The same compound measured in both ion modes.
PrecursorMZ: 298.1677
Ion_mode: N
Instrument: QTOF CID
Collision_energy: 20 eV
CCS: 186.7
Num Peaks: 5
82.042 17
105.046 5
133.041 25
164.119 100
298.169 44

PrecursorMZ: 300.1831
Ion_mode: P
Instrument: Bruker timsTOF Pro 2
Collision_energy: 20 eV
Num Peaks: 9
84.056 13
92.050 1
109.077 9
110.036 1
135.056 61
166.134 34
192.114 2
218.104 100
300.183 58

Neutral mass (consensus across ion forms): 299.1750 from 298.1677 as [M-H]-; 299.1758 from 300.1831 as [M+H]+
Question: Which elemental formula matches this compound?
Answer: C16H21N5O
Question: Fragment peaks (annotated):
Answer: from the [M+H]+ precursor, 218.104 C10H12N5O+; 166.134 C9H16N3+; 135.056 C7H7N2O+; 109.077 C6H9N2+; 84.056 C3H6N3+
Question: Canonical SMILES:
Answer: O=C(NCc1ccncc1)Nc1ccnn1C1CCCCC1
